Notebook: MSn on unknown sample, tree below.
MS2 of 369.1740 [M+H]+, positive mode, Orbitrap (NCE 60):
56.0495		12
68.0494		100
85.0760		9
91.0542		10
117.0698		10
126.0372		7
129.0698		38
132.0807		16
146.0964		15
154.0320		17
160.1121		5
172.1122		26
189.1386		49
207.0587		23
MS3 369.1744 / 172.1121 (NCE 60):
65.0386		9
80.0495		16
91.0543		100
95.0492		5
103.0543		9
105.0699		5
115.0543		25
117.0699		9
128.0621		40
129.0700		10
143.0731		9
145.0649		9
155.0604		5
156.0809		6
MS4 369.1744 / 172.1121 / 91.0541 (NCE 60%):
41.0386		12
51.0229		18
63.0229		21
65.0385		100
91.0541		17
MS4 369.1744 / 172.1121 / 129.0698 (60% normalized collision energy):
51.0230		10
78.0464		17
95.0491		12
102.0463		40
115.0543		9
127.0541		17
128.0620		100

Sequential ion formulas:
C20H25N4OS+, minus C8H11N3OS gives C12H14N+, minus C5H7N gives C7H7+
C20H25N4OS+, minus C8H11N3OS gives C12H14N+, minus C2H5N gives C10H9+
- Neutral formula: C20H24N4OS
- Top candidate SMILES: Cc1sc2nc(C(C)N3CC(N)C(c4ccccc4)C3)[nH]c(=O)c2c1C
